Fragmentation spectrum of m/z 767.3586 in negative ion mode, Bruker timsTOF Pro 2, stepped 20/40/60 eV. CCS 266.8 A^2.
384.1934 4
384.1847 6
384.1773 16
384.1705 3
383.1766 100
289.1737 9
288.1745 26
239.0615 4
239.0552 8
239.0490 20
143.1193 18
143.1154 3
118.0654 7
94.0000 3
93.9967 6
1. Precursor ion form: [2M-H]-
2. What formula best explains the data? C17H28N4O4S
3. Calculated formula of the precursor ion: C34H55N8O8S2-
4. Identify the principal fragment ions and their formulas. 143.1193 C7H15N2O-, 118.0654 C8H8N-, 93.9967 CH4NO2S-
5. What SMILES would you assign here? CNS(=O)(=O)Cc1ccc(CNC(=O)N(C)CC(=O)NC(C)(C)C)cc1
